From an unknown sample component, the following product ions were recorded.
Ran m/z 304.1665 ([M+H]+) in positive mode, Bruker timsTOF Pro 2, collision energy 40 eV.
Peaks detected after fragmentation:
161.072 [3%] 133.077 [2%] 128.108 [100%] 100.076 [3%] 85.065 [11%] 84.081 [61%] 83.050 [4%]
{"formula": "C16H21N3O3", "rdbe": "8", "smiles": "CN(CC(=O)N1CC(=O)Nc2ccccc21)CC1CCCO1"}
